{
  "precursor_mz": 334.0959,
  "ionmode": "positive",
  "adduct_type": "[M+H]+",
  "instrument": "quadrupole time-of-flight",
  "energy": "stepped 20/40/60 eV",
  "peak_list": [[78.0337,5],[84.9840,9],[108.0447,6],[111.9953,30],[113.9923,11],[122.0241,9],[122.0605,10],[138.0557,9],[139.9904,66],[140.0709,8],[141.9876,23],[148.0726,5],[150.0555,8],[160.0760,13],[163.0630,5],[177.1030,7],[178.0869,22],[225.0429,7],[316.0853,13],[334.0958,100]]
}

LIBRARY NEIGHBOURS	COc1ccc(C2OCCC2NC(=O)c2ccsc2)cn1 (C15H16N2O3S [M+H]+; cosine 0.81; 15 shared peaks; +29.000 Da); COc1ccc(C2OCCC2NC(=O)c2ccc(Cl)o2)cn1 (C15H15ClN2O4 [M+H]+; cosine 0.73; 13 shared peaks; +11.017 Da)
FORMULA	C16H16ClN3O3
PRECURSOR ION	C16H17ClN3O3+
RDBE	10
SMILES	COc1ccc(C2OCCC2NC(=O)c2ccncc2Cl)cn1
NAME	3-chloro-N-[(2R,3S)-2-(6-methoxypyridin-3-yl)oxolan-3-yl]pyridine-4-carboxamide
